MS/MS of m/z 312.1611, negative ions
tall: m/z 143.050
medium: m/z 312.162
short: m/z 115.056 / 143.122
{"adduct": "[M-H]-", "neutral_mass": "313.1678", "formula": "C19H23NO3", "smiles": "CC1CC(CCNC(=O)c2cc3ccccc3cc2O)CCO1", "instrument": "Bruker timsTOF Pro 2", "collision_energy": "40 eV", "ccs": "182.2"}
